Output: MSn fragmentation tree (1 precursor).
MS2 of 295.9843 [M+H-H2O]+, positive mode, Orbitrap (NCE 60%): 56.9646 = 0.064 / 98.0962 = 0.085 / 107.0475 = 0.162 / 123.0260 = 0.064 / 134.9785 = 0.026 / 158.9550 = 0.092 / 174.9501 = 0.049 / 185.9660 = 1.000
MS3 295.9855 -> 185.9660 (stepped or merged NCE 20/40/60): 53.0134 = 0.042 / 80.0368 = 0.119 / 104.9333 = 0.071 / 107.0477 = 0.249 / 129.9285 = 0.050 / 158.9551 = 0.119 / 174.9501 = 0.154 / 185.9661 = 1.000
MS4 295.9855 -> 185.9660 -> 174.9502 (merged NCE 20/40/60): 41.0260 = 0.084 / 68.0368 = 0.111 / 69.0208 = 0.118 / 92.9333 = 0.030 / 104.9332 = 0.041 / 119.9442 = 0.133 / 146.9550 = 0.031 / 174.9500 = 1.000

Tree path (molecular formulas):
C11H11BrN3S+ -(C6H6S)-> C5H5BrN3+
Question: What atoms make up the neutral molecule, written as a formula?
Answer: C11H12BrN3OS
Question: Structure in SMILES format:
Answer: OC(CCNc1ncc(Br)cn1)c1ccsc1
